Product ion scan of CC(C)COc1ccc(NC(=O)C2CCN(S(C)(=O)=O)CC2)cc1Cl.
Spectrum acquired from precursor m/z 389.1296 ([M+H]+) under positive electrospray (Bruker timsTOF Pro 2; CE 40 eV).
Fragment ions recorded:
# ProductMz	intensity [%]	annotation
82.0650	8	C5H8N+
83.0729	7	C5H9N+
84.0808	60	C5H10N+
108.0116	29	C2H6NO2S+
112.0757	4	C6H10NO+
144.0211	3	C6H7ClNO+
162.0589	100	C6H12NO2S+
190.0540	3	C7H12NO3S+
200.0841	5	C10H15ClNO+
